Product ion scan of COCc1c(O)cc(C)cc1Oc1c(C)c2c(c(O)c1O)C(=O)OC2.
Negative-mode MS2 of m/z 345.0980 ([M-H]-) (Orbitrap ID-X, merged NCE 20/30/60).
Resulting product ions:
44.998  6 [CHO2-]
123.045  6 [C7H7O2-]
131.050  5 [C9H7O-]
135.045  6 [C8H7O2-]
146.037  5 [C9H6O2-]
147.045  8 [C9H7O2-]
149.024  10 [C8H5O3-]
175.040  18
177.019  7 [C9H5O4-]
223.075  5 [C15H11O2-]
225.091  9 [C15H13O2-]
226.062  5 [C14H10O3-]
241.086  7 [C15H13O3-]
254.057  5 [C15H10O4-]
269.081  27 [C16H13O4-]
285.075  11 [C16H13O5-]
295.060  10 [C17H11O5-]
313.070  100 [C17H13O6-]
345.096  36 [C18H17O7-]
